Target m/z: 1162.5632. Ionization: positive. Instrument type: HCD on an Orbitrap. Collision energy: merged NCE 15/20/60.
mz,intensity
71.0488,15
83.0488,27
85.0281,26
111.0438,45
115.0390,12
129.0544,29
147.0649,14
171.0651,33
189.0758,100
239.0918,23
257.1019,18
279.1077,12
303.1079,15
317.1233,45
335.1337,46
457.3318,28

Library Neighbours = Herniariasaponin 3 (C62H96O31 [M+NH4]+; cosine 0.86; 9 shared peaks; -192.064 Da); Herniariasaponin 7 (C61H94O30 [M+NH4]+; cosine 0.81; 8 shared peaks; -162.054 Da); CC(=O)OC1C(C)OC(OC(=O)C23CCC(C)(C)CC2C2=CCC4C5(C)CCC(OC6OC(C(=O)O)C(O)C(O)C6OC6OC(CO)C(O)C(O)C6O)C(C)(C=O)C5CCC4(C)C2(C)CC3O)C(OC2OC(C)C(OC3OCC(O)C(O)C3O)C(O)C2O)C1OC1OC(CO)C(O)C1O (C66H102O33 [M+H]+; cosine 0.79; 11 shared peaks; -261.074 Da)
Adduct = [M+NH4]+
Formula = C55H84O25
Fragments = 335.1337 C14H23O9+; 317.1233 C14H21O8+; 189.0758 C8H13O5+
Groups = carboxylic acid; ester; alcohol; glycoside
Smiles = CC(=O)OC1C(C)OC(OC(=O)C23CCC(C)(C)CC2C2=CCC4C5(C)CC(O)C(OC6OC(C(=O)O)C(O)C(O)C6O)C(C)(C(=O)O)C5CCC4(C)C2(C)CC3)C(OC2OC(C)C(O)C(O)C2O)C1OC1OCC(O)(CO)C1O
